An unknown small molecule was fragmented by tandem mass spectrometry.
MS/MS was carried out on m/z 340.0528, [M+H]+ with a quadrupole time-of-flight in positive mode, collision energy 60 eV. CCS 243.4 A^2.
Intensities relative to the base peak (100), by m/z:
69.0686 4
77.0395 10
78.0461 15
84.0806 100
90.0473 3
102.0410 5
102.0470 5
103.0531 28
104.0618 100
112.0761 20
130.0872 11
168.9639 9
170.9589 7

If [M+H]+ is correct, the neutral compound is 340.0528 - 1.0073 = 339.0455 Da.
Elemental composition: C15H18BrNO3, -4.4 ppm, RDBE 7.
Consistent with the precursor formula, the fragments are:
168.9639 C7H6Br+, loss of C8H13NO3
130.0872 C6H12NO2+, loss of C9H7BrO
112.0761 C6H10NO+, loss of C9H9BrO2
104.0618 C8H8+, loss of C7H11BrNO3
103.0531 C8H7+, loss of C7H12BrNO3
102.0470 C8H6+, loss of C7H13BrNO3
84.0806 C5H10N+, loss of C10H9BrO3; tetrahydropyridinium (piperidine type)
78.0461 C6H6+, loss of C9H13BrNO3
77.0395 C6H5+, loss of C9H14BrNO3; phenyl
Substructure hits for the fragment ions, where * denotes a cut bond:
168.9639 *Cc1ccccc1Br
130.0872 *N1CCCC(C(=O)O)C1
104.0618 *CCc1ccccc1*
103.0531 *CCc1ccccc1*
The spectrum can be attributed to 1-[3-(2-bromophenyl)propanoyl]piperidine-3-carboxylic acid, C15H18BrNO3, O=C(O)C1CCCN(C(=O)CCc2ccccc2Br)C1.
